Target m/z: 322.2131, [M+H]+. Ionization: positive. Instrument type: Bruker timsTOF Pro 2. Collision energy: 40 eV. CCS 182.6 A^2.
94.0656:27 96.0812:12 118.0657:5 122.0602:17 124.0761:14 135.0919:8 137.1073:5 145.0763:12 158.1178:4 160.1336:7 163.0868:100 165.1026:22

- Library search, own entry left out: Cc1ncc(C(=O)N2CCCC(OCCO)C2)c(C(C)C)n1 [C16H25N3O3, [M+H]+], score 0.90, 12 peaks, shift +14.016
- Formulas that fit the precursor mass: C17H27N3O3 (+1.8 ppm), C16H32ClNO3 (-3.9 ppm), C17H27F4N (-6.7 ppm), C15H26F3N3O (+9.4 ppm), C12H25F2N7O (-9.5 ppm); 15 CHNOPSFCl formulas within 10 ppm
- What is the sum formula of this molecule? C17H27N3O3
- Structural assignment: C1(COC)CN(C(=O)c2cnc(C)nc2C(C)C)CC(C)(C)O1
- Which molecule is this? 6-(methoxymethyl)-2,2-dimethyl-4-[2-methyl-4-(propan-2-yl)pyrimidine-5-carbonyl]morpholine
